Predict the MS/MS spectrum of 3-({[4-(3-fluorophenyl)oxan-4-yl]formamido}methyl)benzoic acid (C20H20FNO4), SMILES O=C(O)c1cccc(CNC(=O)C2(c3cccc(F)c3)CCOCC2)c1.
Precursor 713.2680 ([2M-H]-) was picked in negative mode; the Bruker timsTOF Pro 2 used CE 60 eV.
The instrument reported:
132.0455 8 <C8H6NO->; 176.0349 43 <C9H6NO3->; 179.0875 55 <C11H12FO->; 249.1283 7; 269.1349 9; 292.1334 25 <C19H18NO2->; 312.1403 14 <C19H19FNO2->; 356.1298 100 <C20H19FNO4->
